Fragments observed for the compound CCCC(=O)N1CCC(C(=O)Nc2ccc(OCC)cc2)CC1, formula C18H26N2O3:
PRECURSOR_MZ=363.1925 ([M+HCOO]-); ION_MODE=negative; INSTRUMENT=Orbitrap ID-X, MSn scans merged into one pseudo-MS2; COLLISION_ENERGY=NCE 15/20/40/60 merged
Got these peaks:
41.9984 46
44.9976 135
78.0349 208
86.0610 30
106.0299 155
107.0376 62
134.0246 999
218.1059 73
247.1450 163
288.1478 275
317.1869 629
